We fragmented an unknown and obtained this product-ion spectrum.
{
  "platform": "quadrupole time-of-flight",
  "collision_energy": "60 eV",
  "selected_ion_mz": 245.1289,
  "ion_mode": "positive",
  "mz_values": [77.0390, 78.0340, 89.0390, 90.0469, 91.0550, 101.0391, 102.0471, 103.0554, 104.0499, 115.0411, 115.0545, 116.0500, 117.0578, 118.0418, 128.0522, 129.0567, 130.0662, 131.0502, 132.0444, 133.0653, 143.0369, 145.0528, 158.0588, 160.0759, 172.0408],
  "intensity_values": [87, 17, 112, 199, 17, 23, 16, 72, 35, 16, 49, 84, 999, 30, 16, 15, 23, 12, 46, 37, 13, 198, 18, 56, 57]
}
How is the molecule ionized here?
[M+H]+
Proposed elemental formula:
C14H16N2O2
Annotated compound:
3-[(cyclopropylamino)methyl]-6-methoxyquinolin-2-ol
Best-matching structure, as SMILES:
COc1ccc2nc(O)c(CNC3CC3)cc2c1
